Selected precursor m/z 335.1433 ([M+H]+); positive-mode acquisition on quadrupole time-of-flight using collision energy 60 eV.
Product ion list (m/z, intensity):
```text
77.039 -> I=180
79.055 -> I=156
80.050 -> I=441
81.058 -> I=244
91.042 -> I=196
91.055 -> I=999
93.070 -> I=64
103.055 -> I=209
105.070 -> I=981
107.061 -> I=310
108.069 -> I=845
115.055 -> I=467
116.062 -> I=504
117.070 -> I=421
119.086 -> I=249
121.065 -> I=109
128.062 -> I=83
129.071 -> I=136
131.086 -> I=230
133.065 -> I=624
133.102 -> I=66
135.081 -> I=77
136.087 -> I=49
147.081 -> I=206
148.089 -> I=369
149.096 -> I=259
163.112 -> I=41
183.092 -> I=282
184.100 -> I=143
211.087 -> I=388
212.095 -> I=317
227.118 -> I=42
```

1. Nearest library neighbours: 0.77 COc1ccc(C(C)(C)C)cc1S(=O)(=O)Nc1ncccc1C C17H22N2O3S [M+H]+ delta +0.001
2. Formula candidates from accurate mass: C17H22N2O3S (+2.7 ppm), C12H23ClN6OS (+5.3 ppm), C19H20F2O3 (-6.1 ppm), C11H22ClF3N4O2 (-6.9 ppm); 62 CHNOPSFCl formulas within 10 ppm
3. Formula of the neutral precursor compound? C17H22N2O3S
4. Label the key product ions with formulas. 149.096 C10H13O+; 148.089 C10H12O+; 117.070 C9H9+; 108.069 C6H8N2+; 107.061 C6H7N2+; 105.070 C8H9+; 91.055 C7H7+; 80.050 C5H6N+
5. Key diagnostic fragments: 91.055 = benzyl/tropylium
6. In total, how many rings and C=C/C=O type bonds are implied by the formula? 8
7. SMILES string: c1(OC)cc(C)c(S(=O)(=O)Nc2ncccc2C)cc1C(C)C
